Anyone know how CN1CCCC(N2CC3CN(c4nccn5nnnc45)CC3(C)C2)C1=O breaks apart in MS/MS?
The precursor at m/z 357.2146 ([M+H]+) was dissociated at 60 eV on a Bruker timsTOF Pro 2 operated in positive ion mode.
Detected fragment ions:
intense: 84.0810 | moderate: 82.0651 94.0403 94.0650 96.0560 98.0966 146.0715 160.0877 173.0825 | faint: 79.0540 96.0807 172.0742
Collision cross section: 180.0
